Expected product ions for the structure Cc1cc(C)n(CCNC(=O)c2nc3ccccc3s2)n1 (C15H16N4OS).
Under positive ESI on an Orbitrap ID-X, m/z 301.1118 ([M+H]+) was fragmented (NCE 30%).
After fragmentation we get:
205.0428(100) "C10H9N2OS+" | 166.0973(22) "C8H12N3O+" | 136.0213(10) "C7H6NS+" | 301.1114(8) "C15H17N4OS+" | 180.0112(7) | 112.0390(6) | 97.0758(3) "C5H9N2+"
